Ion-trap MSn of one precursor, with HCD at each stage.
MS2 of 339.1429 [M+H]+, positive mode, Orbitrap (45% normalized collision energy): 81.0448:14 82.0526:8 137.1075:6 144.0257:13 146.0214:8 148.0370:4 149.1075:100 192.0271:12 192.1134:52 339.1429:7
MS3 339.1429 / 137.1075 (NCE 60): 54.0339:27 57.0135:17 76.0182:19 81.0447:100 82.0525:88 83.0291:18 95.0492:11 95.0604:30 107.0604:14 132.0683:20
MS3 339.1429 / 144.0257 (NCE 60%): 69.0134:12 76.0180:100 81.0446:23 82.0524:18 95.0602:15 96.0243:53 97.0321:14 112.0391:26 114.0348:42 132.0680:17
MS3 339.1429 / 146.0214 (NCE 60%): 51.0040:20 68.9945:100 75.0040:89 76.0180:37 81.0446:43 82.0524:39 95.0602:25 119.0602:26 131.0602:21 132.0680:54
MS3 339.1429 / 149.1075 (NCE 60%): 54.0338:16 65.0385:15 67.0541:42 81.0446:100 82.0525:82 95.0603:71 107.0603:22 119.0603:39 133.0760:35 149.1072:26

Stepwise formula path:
C16H18F3N4O+, minus C8H5F3N2O gives C8H13N2+
C16H18F3N4O+, minus C10H15N3O gives C6H3F3N+
C16H18F3N4O+, minus C7H5F3N2O gives C9H13N2+
1. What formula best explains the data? C16H17F3N4O
2. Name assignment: 2-{4-[(1H-imidazol-2-yl)methyl]piperidine-1-carbonyl}-3-(trifluoromethyl)pyridine
3. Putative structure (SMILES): O=C(c1ncccc1C(F)(F)F)N1CCC(Cc2ncc[nH]2)CC1
